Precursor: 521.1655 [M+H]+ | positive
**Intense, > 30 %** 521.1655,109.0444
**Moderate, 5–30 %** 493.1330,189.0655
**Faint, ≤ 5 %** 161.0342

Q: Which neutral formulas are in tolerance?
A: C27H25FN4O4S (+0.3 ppm), C16H22F2N10O8 (-1.5 ppm), C14H30ClN8O9P (+3.9 ppm), C17H33ClN4O10S (-4.6 ppm); 263 CHNOPSFCl formulas within 5 ppm
Q: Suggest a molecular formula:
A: C27H25FN4O4S
Q: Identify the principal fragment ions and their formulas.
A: 493.1330 C25H22FN4O4S+, 109.0444 C7H6F+
Q: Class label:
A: Benzenoids > Benzene and substituted derivatives > Benzoic acids and derivatives
Q: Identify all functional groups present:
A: ester; thioether; benzene ring; pyrimidine; aryl fluoride
Q: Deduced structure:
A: CCOC(=O)c1ccc(-n2cc(Cc3cnc(OCC)nc3)c(=O)nc2SCc2ccc(F)cc2)cc1
Q: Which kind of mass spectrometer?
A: Orbitrap ID-X
Q: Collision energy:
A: NCE 20%
